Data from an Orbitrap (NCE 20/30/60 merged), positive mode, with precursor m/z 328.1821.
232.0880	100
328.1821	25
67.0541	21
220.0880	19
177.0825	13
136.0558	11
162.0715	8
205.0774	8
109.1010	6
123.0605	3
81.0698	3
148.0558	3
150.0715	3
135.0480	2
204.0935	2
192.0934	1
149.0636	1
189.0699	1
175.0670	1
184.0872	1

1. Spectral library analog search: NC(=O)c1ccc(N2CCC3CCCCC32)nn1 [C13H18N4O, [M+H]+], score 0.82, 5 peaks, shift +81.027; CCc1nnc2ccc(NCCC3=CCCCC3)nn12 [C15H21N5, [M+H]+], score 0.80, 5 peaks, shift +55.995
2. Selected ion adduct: [M+H]+
3. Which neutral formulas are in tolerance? C19H22FN3O (+0.4 ppm), C21H26ClN (-1.7 ppm), C11H26FN5O3S (+2.4 ppm), C22H21N3 (+3.9 ppm), C17H27FNO2P (-4.6 ppm); 13 CHNOPSFCl formulas within 5 ppm
4. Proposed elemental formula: C19H22FN3O
5. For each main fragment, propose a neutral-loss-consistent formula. 232.0880 C12H11FN3O+, 220.0880 C11H11FN3O+, 67.0541 C5H7+
6. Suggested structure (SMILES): c1cn(-c2ccc(C)c(F)c2)c(=O)c(NCCC2=CCCCC2)n1
7. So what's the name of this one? 3-{[2-(cyclohex-1-en-1-yl)ethyl]amino}-1-(3-fluoro-4-methylphenyl)-1,2-dihydropyrazin-2-one
